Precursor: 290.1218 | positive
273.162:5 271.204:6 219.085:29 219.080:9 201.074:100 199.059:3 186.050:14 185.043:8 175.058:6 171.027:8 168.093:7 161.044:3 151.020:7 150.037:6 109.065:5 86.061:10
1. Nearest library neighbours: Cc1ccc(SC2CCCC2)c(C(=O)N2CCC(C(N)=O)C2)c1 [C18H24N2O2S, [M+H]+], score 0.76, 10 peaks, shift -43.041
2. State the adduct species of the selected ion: [M+H-NH3]+
3. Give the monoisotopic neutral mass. 306.1402
4. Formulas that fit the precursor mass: C16H22N2O2S (+2.9 ppm), C13H21ClF2N4 (-3.9 ppm), C18H23ClO2 (+7.9 ppm), C11H20F2N6S (-9.0 ppm); 33 CHNOPSFCl formulas within 10 ppm
5. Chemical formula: C16H22N2O2S
6. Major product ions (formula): 219.085 C13H15OS+; 201.074 C13H13S+; 186.050 C12H10S+; 185.043 C12H9S+; 171.027 C11H7S+
7. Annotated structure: Cc1ccc(SC2CCCC2)c(C(=O)NC(C)C(N)=O)c1
8. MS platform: Bruker timsTOF Pro 2
9. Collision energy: 20/40/60 eV combined
